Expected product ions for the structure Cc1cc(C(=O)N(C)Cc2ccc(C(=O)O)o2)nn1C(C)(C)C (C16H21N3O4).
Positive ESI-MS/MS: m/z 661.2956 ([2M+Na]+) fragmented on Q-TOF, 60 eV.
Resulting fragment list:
strong (>30%): 218.127 [C10H17N3NaO+] 286.081 [C12H13N3NaO4+] 342.143 [C16H21N3NaO4+]
medium (5-30%): 103.016 [C5H4NaO+] 147.007 [C8H3O3+]
weak (<5%): 152.082 [C7H10N3O+]
CCS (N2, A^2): 250.1
